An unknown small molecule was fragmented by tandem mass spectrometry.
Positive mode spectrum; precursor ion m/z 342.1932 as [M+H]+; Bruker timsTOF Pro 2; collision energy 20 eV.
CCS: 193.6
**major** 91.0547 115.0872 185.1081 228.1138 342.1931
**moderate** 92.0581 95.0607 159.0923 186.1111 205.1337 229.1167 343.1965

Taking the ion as [M+H]+, the neutral mass is 342.1932 - 1.0073 = 341.1859 Da.
Against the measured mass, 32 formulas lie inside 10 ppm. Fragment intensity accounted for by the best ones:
C15H24FN5O3 -1.2 ppm, 60%
C9H25FN9O2P +1.9 ppm, 60%
C18H23N5O2 +2.2 ppm, 84%
The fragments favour C18H23N5O2 (+2.2 ppm; RDBE 10).
Proposed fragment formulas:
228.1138 C13H14N3O+, loss of C5H10N2O
185.1081 C12H13N2+, loss of C6H11N3O2
159.0923 C10H11N2+, loss of C8H13N3O2
115.0872 C5H11N2O+, loss of C13H13N3O
91.0547 C7H7+, loss of C11H17N5O2; benzyl/tropylium
Structural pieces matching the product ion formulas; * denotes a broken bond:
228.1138 *C(=O)NC(C)c1cnn(Cc2ccccc2)c1
185.1081 *C(C)c1cnn(Cc2ccccc2)c1
159.0923 *c1cnn(Cc2ccccc2)c1
115.0872 *N1CC(=O)N(CC)C1
Formula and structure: C18H23N5O2; CCN1CN(C(=O)NC(C)c2cnn(Cc3ccccc3)c2)CC1=O
